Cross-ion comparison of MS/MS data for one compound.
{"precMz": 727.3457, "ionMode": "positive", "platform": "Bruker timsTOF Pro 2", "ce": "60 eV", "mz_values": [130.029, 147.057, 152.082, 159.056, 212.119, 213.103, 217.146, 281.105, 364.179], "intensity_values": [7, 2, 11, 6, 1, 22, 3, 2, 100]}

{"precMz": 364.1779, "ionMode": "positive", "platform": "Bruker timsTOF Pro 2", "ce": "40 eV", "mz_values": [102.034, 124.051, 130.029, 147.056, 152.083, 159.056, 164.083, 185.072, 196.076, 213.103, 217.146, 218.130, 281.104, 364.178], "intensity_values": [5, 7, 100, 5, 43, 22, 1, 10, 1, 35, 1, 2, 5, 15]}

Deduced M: 363.1692 from 727.3457 as [2M+H]+; 363.1706 from 364.1779 as [M+H]+.
Determine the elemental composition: C20H21N5O2
Product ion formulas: from the [M+H]+ precursor, 213.103 C13H13N2O+; 185.072 C11H9N2O+; 159.056 C9H7N2O+; 152.083 C7H10N3O+; 130.029 C8H4NO+
Give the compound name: 2-{3-[4-(azetidin-1-yl)-6-oxo-1,6-dihydropyridazin-1-yl]piperidine-1-carbonyl}benzonitrile
What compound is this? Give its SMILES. N#Cc1ccccc1C(=O)N1CCCC(n2ncc(N3CCC3)cc2=O)C1
